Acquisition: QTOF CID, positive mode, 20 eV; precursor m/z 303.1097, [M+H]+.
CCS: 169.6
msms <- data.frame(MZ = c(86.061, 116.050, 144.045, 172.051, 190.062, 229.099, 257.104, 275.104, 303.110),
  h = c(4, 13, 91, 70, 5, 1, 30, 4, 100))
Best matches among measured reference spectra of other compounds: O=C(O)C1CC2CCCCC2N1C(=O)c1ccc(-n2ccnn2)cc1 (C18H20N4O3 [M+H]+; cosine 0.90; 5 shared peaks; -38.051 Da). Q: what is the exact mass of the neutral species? 302.1015. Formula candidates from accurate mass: C14H14N4O4 (+3.0 ppm), C11H18ClF3N2O2 (+5.1 ppm), C11H18N4O4S (-8.1 ppm); 49 CHNOPSFCl formulas within 10 ppm. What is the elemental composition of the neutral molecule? C14H14N4O4. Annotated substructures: carboxylic acid; amide; benzene ring; morpholine. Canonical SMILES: O=C(O)C1CN(C(=O)c2cccc(-n3ccnn3)c2)CCO1.
